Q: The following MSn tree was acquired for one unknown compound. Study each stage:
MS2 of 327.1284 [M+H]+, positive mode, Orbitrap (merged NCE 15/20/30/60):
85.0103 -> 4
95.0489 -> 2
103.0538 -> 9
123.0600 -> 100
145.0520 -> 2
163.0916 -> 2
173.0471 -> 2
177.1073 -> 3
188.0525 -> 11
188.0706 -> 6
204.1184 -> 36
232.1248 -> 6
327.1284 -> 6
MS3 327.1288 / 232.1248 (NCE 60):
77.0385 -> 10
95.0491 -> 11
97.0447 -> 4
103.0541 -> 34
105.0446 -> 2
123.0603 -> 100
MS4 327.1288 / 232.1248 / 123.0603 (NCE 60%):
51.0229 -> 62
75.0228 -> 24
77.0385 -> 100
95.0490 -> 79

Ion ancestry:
C14H20FN4O2S+, minus CH5NO2S gives C13H15FN3+, minus C5H7N3 gives C8H8F+
{"formula": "C14H19FN4O2S", "smiles": "Cc1cc(F)ccc1Cn1cc(C(C)(C)NS(C)(=O)=O)nn1"}
